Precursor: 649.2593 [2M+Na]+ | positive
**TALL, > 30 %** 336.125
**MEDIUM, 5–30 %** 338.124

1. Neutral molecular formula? C15H23NO4S
2. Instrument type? Bruker timsTOF Pro 2
3. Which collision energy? 20 eV
4. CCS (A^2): 259.0
